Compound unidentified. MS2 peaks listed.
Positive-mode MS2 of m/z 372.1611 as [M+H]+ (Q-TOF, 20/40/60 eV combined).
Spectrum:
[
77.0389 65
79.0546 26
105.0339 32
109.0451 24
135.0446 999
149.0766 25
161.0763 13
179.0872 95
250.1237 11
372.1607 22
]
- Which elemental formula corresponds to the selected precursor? C21H23FNO4+
- Main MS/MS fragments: 179.0872 C11H12FO+, 135.0446 C8H7O2+, 105.0339 C7H5O+, 77.0389 C6H5+
- Molecular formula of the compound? C21H22FNO4
- How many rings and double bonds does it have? 11
- Substructures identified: amide, benzene ring, aryl fluoride
- Please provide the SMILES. CN(Cc1ccc2c(c1)OCO2)C(=O)C1(c2cccc(F)c2)CCOCC1
